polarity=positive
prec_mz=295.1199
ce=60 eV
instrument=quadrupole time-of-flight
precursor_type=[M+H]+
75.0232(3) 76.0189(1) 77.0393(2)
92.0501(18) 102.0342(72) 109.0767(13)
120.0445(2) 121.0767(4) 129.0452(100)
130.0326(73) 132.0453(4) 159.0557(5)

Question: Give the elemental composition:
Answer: C16H14N4O2
Question: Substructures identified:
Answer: amide, benzene ring, pyridine
Question: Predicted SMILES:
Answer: Cc1cccc(NC(=O)Cn2c(=O)cnc3ccccc32)n1
Question: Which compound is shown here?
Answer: N-(6-methylpyridin-2-yl)-2-(2-oxo-1,2-dihydroquinoxalin-1-yl)acetamide
